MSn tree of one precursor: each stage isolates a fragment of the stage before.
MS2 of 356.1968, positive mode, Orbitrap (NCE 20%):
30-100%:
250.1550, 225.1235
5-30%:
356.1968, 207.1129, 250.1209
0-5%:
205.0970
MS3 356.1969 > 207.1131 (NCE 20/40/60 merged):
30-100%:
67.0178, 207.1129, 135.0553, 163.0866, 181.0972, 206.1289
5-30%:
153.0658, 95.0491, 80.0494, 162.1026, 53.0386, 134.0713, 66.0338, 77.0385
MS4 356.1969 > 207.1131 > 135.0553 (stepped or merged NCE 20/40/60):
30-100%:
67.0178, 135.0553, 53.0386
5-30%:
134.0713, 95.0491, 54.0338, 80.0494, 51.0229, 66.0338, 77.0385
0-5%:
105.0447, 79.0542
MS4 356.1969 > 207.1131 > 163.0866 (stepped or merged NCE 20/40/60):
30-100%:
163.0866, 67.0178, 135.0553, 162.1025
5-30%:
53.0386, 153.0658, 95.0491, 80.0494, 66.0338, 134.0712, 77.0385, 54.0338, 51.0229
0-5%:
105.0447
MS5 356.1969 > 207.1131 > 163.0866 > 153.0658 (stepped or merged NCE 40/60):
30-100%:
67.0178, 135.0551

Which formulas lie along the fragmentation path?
C20H26N3O3+ -(C9H11NO)-> C11H15N2O2+ -(C4H8O)-> C7H7N2O+
C20H26N3O3+ -(C9H11NO)-> C11H15N2O2+ -(C2H4O)-> C9H11N2O+
Precursor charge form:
[M+H]+
Give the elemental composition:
C20H25N3O3
Top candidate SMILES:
CCn1nc(C(=O)N2CCOc3ccccc3C2)c2c1C(C)OC(C)C2
